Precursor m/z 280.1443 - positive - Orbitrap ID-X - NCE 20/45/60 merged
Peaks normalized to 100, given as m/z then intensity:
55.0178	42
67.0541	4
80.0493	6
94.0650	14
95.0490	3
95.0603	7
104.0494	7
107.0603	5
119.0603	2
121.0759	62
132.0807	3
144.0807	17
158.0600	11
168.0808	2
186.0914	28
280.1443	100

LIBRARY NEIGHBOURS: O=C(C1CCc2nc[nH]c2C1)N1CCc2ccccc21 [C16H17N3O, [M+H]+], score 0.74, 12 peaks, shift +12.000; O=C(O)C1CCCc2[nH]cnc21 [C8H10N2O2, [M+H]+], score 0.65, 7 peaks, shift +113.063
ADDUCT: [M+H]+
FORMULA: C17H17N3O
FRAGMENTS: 186.0914 C12H12NO+; 158.0600 C10H8NO+; 144.0807 C10H10N+; 121.0759 C7H9N2+; 104.0494 C7H6N+; 95.0603 C5H7N2+; 94.0650 C6H8N+; 55.0178 C3H3O+
CLASS: Indoles and derivatives / N-alkylindoles
SMILES: Cn1cc(C(=O)C2CCc3nc[nH]c3C2)c2ccccc21
NAME: Ramosetron
